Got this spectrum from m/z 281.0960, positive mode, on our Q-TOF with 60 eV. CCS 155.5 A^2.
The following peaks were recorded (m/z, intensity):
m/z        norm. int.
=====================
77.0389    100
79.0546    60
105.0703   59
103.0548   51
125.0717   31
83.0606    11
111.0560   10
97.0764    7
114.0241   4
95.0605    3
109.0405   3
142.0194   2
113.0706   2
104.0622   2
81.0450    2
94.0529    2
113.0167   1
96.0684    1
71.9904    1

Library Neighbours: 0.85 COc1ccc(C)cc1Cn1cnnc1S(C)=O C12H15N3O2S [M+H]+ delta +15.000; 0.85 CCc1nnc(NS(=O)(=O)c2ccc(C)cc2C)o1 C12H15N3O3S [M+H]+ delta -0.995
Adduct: [M+H]+
Formula: C13H16N2O3S
Fragments: 105.0703 C8H9+; 79.0546 C6H7+; 77.0389 C6H5+
Diagnostic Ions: 77.0389 = phenyl
Smiles: Cn1c(CO)cnc1S(=O)(=O)CCc1ccccc1
